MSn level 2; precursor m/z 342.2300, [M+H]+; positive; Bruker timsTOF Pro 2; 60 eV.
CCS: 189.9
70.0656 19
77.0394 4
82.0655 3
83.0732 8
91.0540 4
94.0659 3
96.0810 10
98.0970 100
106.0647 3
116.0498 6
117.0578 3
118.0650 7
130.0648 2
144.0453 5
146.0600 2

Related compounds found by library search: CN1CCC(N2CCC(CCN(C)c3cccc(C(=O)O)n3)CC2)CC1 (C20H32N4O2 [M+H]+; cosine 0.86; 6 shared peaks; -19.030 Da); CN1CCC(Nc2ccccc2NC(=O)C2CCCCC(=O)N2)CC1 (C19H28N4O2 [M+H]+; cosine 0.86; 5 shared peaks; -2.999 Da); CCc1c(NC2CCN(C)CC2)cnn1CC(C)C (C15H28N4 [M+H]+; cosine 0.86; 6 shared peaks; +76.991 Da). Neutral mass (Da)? 341.2216. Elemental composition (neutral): C19H27N5O. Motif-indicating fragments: 77.0394 = phenyl. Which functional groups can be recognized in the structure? amide, tertiary amine, benzene ring, piperidine. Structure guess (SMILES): C1(N(CC(C)C)C(=O)c2cn(-c3ccccc3)nn2)CCN(C)CC1.
